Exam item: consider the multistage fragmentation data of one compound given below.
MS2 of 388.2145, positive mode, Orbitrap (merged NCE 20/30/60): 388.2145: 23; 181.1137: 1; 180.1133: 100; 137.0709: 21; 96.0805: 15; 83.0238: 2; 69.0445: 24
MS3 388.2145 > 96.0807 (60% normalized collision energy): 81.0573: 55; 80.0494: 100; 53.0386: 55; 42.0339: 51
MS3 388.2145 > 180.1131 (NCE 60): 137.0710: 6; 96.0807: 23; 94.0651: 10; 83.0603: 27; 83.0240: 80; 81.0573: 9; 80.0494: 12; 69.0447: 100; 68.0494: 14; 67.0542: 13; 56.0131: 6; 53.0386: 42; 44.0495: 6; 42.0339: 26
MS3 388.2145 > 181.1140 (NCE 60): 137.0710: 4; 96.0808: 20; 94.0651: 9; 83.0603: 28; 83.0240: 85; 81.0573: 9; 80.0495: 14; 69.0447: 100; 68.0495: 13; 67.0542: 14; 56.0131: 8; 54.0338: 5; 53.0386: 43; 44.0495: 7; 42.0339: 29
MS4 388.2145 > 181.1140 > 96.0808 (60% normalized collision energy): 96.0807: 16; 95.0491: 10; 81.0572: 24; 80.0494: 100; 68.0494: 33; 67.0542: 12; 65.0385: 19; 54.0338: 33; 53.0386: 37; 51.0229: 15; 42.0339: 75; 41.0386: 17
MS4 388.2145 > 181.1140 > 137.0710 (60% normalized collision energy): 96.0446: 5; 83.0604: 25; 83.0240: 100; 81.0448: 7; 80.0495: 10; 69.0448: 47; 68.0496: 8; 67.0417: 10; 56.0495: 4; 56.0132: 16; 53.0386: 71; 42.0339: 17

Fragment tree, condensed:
C20H27FN5O2+ -(C14H17FN4O2)-> C6H10N+
C20H27FN5O2+ -(C11H13FN2O)-> C9H14N3O+
C20H27FN5O2+ -(C10H13N3O2)-> C10H14FN2+ -(C4H4FN)-> C6H10N+
Which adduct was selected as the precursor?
[M+H]+
Formula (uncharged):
C20H26FN5O2
Inferred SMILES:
Cc1noc(C2CCN(CC(=O)N3CCN(c4ccccc4F)CC3)CC2)n1
